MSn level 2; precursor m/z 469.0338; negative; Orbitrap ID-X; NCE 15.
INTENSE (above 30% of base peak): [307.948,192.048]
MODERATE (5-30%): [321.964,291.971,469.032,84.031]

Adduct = [M-H]-
Formula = C21H19BrN4O2S
Precursor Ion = C21H18BrN4O2S-
Rdbe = 14
Smiles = CC(NC(=O)CSc1nnc(-c2cc3cc(Br)ccc3o2)n1C)c1ccccc1
